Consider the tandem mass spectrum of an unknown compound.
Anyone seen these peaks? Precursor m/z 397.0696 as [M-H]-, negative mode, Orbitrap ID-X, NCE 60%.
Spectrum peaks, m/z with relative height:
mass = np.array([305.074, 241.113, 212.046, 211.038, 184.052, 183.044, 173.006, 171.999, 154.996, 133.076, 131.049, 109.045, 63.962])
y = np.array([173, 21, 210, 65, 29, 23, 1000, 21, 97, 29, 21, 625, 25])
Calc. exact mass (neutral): 398.0770
Determine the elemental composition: C17H19FN2O4S2
Elucidated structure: Cc1ccc(N2CCCS2(=O)=O)cc1NS(=O)(=O)c1ccc(F)cc1C
